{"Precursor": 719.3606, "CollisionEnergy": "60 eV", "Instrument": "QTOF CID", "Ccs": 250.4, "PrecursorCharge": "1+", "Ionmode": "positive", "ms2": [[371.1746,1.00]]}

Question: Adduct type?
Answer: [2M+Na]+
Question: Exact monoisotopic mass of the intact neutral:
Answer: 348.1849
Question: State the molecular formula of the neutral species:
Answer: C19H25FN2O3
